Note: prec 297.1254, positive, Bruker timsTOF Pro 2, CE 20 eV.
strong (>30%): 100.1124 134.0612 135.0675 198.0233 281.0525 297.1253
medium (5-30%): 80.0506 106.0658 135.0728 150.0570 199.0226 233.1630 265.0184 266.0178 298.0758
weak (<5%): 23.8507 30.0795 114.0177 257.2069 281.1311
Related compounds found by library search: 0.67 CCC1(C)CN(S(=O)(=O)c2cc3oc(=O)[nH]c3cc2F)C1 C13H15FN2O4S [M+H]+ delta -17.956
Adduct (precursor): [M+H]+
Neutral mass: 296.1195
Which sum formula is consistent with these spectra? C14H20N2O3S
Assign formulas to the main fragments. 198.0233 C8H8NO3S+; 135.0675 C8H9NO+; 134.0612 C8H8NO+
DBE: 6
Best-matching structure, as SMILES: O=S(=O)(N1CCCCCC1)N1CCOc2ccccc21
Putative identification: 4-(azepane-1-sulfonyl)-3,4-dihydro-2H-1,4-benzoxazine
